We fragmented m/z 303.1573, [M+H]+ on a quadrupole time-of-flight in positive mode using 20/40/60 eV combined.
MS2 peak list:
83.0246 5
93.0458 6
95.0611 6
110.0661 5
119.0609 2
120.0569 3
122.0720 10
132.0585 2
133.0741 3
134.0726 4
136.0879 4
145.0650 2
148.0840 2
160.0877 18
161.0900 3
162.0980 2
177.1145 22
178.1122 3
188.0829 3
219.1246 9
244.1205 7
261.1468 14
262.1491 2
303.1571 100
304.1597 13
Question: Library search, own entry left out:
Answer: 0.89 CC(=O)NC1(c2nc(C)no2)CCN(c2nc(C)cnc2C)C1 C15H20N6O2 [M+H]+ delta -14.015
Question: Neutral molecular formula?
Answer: C14H18N6O2
Question: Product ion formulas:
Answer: 261.1468 C12H17N6O+; 177.1145 C9H13N4+; 160.0877 C9H10N3+
Question: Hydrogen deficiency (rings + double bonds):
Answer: 9
Question: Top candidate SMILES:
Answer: CC(=O)NC1(c2nc(C)no2)CCN(c2nccnc2C)C1
Question: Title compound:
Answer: N-[3-(3-methyl-1,2,4-oxadiazol-5-yl)-1-(3-methylpyrazin-2-yl)pyrrolidin-3-yl]acetamide
